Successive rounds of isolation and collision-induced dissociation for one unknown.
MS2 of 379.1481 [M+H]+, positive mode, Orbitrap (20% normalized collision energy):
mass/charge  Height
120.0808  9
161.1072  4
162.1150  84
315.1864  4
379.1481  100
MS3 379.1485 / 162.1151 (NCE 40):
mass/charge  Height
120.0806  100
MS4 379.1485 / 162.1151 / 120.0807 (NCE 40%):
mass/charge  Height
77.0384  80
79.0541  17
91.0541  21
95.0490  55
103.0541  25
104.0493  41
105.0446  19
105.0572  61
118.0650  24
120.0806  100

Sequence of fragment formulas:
C19H24FN2O3S+, minus C9H10FO3S gives C10H14N2+, minus C2H4N gives C8H10N+
Give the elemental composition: C19H23FN2O3S
Structure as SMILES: O=S(=O)(CCCOc1ccc(F)cc1)N1CCN(c2ccccc2)CC1
